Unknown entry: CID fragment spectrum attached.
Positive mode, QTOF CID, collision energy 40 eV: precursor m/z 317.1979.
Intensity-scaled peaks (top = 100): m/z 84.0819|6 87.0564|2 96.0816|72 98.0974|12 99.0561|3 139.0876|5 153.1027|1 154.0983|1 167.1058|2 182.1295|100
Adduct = [M+H]+
Formula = C17H24N4O2
Smiles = O=C(CCN1CCCC(N2CCNC2=O)C1)Nc1ccccc1
Name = 3-[3-(2-oxoimidazolidin-1-yl)piperidin-1-yl]-N-phenylpropanamide
